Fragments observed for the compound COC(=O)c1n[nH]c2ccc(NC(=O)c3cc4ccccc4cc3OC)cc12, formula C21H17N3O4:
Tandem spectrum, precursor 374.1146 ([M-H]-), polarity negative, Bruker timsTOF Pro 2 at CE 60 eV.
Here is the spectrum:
[189.0548,100]
[216.0419,48]
[131.0496,13]
[157.0279,13]
[159.0426,7]
[131.0245,6]
[156.0200,4]
[158.0354,3]
[77.0139,3]
[103.0419,2]
CCS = 188.4
